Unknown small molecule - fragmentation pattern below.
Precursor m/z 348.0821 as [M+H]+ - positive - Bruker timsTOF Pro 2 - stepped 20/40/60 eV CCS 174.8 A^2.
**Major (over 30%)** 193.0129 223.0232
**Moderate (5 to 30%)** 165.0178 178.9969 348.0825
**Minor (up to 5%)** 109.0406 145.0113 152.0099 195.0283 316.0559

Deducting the [M+H]+ adduct from the precursor gives 348.0821 - 1.0073 = 347.0748 Da.
Taking C16H14FN3O3S from the 99 candidates at 10 ppm (+2.4 ppm error, RDBE 11).
Top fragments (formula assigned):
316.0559 C15H11FN3O2S+, loss of methanol (CH4O)
223.0232 C11H8FO2S+, loss of C5H7N3O
193.0129 C10H6FOS+, loss of C6H9N3O2
178.9969 C9H4FOS+, loss of C7H11N3O2
165.0178 C9H6FS+, loss of C7H9N3O3
Output: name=methyl 4-fluoro-3-{[(1-methyl-1H-imidazol-2-yl)formamido]methyl}-1-benzothiophene-2-carboxylate; formula=C16H14FN3O3S; smiles=COC(=O)c1sc2cccc(F)c2c1CNC(=O)c1nccn1C
Be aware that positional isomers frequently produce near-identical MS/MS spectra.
